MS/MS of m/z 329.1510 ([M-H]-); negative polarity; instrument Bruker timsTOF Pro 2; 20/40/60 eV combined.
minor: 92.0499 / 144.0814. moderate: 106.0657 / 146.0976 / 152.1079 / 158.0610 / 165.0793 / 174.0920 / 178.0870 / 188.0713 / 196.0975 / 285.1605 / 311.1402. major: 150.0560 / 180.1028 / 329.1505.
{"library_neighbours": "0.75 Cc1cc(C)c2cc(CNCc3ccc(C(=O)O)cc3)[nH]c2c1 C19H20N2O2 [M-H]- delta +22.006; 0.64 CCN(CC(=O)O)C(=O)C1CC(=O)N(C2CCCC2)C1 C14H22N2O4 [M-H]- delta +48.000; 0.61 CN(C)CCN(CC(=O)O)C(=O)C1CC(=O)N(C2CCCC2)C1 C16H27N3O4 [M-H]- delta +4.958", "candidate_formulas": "C18H22N2O4 (+1.0 ppm), C15H29ClF2OS (-3.9 ppm), C8H24Cl2N10 (+6.1 ppm), C10H27ClN6O2S (-6.7 ppm); 48 CHNOPSFCl formulas within 10 ppm", "formula": "C18H22N2O4", "fragments": "285.1605 C17H21N2O2-; 196.0975 C10H14NO3-; 180.1028 C10H14NO2-; 174.0920 C11H12NO-; 158.0610 C10H8NO-; 152.1079 C9H14NO-; 150.0560 C8H8NO2-; 106.0657 C7H8N-", "smiles": "O=C(O)CN(C(=O)C1CC(=O)N(C2CCCC2)C1)c1ccccc1"}
